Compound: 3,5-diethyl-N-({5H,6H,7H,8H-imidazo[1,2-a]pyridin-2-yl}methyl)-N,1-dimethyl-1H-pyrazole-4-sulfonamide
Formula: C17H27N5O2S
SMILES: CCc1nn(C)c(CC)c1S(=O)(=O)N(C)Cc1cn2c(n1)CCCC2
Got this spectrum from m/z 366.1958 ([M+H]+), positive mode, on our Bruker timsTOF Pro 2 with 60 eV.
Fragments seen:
dominant: 135.092 [C8H11N2+]
intermediate: 94.053 [C5H6N2+] / 107.061 [C6H7N2+] / 120.068 [C7H8N2+]
minor: 108.081 [C7H10N+] / 118.065 [C8H8N+]
